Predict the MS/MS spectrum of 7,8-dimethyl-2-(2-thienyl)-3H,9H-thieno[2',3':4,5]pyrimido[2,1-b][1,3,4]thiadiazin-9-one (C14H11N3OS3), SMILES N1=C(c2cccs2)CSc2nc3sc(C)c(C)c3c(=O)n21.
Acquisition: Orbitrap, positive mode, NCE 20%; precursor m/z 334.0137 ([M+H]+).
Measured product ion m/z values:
# m/e;I(rel) (%)
166.0321;26
225.0150;16
275.0308;31
334.0133;100
